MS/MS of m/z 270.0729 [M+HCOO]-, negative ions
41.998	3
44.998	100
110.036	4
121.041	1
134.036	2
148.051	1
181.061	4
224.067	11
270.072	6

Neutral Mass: 225.0750
Candidate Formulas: C7H13F2N3OS (-0.2 ppm), C9H11N3O4 (-1.1 ppm), C9H17ClFNS (-3.2 ppm), C10H12FN3S (+4.9 ppm)
Formula: C9H11N3O4
Precursor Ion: C10H12N3O6-
Fragments: 224.067 C9H10N3O4-, 181.061 C8H9N2O3-, 110.036 C4H4N3O-
Neutral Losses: CH2O2 (formic acid from the adduct) to 224.067
Class: Organooxygen compounds / Ethers
Smiles: N=c1ccn2c(n1)OC1C(O)C(CO)OC12
Instrument: Orbitrap ID-X, MSn scans merged into one pseudo-MS2
Collision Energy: merged NCE 15/20/40/60
